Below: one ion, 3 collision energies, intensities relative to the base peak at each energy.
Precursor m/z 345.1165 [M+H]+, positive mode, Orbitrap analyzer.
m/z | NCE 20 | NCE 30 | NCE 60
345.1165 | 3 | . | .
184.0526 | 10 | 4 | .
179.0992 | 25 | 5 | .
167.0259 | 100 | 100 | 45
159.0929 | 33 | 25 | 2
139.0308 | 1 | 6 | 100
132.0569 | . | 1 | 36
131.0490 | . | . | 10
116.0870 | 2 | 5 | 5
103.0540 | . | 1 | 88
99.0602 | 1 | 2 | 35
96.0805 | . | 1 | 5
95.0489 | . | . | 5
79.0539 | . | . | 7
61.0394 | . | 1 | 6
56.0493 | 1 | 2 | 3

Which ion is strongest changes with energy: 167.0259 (C9H8ClO+) at the low end, 139.0308 (C8H8Cl+) at the high end.
{"fragments": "184.0526 C9H11ClNO+, 179.0992 C7H13F2N2O+, 167.0259 C9H8ClO+, 159.0929 C7H12FN2O+, 139.0308 C8H8Cl+, 103.0540 C8H7+, 99.0602 C6H8F+", "formula": "C16H19ClF2N2O2", "smiles": "O=C(NC1CCC(F)(F)CC1)NC1CCOc2c(Cl)cccc21"}
